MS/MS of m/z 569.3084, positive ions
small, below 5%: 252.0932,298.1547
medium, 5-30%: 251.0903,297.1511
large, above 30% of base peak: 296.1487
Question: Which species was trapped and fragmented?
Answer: [2M+Na]+
Question: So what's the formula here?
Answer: C14H19N5O
Question: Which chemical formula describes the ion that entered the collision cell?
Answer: C28H38N10NaO2+
Question: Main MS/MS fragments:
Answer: 296.1487 C14H19N5NaO+; 251.0903 C12H12N4NaO+
Question: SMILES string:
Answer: C(=O)(NC1CCCN(c2cccnc2C#N)C1)N(C)C
Question: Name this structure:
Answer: 1-[1-(2-cyanopyridin-3-yl)piperidin-3-yl]-3,3-dimethylurea
Question: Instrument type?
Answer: Bruker timsTOF Pro 2
Question: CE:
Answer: 20/40/60 eV combined
Question: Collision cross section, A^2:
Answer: 240.1
